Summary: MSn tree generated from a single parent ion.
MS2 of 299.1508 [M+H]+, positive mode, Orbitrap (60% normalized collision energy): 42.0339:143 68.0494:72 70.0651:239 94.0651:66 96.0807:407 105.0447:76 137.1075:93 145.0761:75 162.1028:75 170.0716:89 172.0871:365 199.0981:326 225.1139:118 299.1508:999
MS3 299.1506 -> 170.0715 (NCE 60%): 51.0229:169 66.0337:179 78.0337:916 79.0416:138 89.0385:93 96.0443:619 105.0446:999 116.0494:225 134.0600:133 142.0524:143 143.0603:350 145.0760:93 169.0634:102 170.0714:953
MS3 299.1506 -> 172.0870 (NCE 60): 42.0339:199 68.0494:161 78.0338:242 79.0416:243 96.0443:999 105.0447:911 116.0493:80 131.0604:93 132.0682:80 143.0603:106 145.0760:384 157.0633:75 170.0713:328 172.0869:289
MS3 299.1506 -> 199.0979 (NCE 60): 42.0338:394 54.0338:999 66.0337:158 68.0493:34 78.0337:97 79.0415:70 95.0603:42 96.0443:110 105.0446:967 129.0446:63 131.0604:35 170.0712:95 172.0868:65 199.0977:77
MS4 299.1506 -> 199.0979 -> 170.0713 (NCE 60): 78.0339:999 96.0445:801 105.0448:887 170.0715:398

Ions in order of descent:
C16H19N4O2+ -(C6H11NO2)-> C10H8N3+
C16H19N4O2+ -(C6H9NO2)-> C10H10N3+
C16H19N4O2+ -(C5H8O2)-> C11H11N4+ -(CH3N)-> C10H8N3+
{"formula": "C16H18N4O2", "smiles": "Cc1cc(N2CC3COCC(C2)O3)nc(-c2cccnc2)n1"}
